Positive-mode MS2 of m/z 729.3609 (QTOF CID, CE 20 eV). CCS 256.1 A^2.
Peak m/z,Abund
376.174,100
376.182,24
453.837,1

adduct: [2M+Na]+
formula: C19H23N5O2
precursor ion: C38H46N10NaO4+
rdbe: 11
